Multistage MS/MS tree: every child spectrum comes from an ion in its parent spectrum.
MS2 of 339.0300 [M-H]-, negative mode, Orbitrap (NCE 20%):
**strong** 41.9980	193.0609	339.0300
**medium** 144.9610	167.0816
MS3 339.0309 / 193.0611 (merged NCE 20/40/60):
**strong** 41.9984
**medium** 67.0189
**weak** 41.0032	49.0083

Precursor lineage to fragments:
C15H13Cl2N2O3-, minus C6H4Cl2 gives C9H9N2O3-
1. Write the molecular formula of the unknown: C15H14Cl2N2O3
2. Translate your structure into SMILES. O=C(NCCCNC(=O)c1cc(Cl)ccc1Cl)c1ccco1
